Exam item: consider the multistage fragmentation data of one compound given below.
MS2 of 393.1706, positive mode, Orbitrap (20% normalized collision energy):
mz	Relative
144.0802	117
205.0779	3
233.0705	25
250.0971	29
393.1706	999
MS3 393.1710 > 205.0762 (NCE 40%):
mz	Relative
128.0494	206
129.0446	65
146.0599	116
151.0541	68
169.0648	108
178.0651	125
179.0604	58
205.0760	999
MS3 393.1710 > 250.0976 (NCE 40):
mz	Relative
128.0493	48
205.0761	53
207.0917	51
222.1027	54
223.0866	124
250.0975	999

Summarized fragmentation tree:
C25H21N4O+ -(C11H12N2O)-> C14H9N2+
C25H21N4O+ -(C10H9N)-> C15H12N3O+
Question: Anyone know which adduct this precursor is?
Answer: [M+H]+
Question: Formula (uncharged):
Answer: C25H20N4O
Question: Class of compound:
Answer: Organoheterocyclic compounds > Quinolines and derivatives > Quinoline carboxamides
Question: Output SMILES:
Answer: O=C(NCCc1c[nH]c2ccccc12)c1cc(-c2cccnc2)nc2ccccc12
